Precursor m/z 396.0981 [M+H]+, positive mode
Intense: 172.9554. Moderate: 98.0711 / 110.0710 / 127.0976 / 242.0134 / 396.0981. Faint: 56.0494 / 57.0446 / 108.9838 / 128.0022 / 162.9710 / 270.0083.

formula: C17H19Cl2N5O2
fragments: 270.0083 C12H10Cl2NO2+; 242.0134 C11H10Cl2NO+; 172.9554 C7H3Cl2O+; 127.0976 C5H11N4+; 110.0710 C5H8N3+; 108.9838 C6H2Cl+; 98.0711 C4H8N3+; 56.0494 C3H6N+
smiles: Cc1nnc(CNC(=O)C2CCCN2C(=O)c2cc(Cl)ccc2Cl)n1C
instrument: Orbitrap ID-X, MSn scans merged into one pseudo-MS2
collision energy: stepped or merged NCE 15/20/30/40/60
